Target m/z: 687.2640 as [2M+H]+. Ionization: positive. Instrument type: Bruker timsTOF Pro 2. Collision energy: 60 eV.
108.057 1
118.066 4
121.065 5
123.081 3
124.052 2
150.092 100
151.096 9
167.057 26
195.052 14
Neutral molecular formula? C16H17N5O4. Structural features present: methoxy, primary amine, benzene ring, pyrimidine. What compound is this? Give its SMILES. COc1cccc(CC(N)c2nc(-c3cn(C)c(=O)[nH]c3=O)no2)c1. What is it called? 5-{5-[1-amino-2-(3-methoxyphenyl)ethyl]-1,2,4-oxadiazol-3-yl}-1-methyl-1,2,3,4-tetrahydropyrimidine-2,4-dione.
